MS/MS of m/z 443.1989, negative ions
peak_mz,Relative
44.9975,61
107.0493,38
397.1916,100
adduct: [M+HCOO]-
candidate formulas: C17H35ClN2O4S (+0.2 ppm), C23H27FN2O3 (+0.3 ppm), C20H32Cl2N4 (+0.7 ppm), C24H31O3P (-1.0 ppm), C22H32ClFO3 (-4.3 ppm); 41 CHNOPSFCl formulas within 5 ppm
formula: C23H27FN2O3
fragments: 397.1916 C23H26FN2O3-
neutral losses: CH2O2 (formic acid from the adduct) to 397.1916
rdbe: 11
smiles: Cc1cccc(OCC(=O)N2CCCC(C)(C(=O)NCc3cccc(F)c3)C2)c1
name: N-[(3-FLUOROPHENYL)METHYL]-3-METHYL-1-[2-(3-METHYLPHENOXY)ACETYL]PIPERIDINE-3-CARBOXAMIDE
instrument: Orbitrap ID-X
collision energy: 15% (normalized)
